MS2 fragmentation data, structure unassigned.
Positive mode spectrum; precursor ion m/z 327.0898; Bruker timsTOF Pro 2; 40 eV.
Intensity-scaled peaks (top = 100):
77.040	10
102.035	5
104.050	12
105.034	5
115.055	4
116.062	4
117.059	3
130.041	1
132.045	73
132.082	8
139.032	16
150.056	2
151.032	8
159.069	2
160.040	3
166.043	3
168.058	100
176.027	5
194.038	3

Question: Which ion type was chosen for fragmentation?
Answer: [M+H]+
Question: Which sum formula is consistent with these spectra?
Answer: C18H15ClN2O2
Question: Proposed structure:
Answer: c1ccc2c(c1Cl)CCN(C(=O)Cc1noc3ccccc13)C2
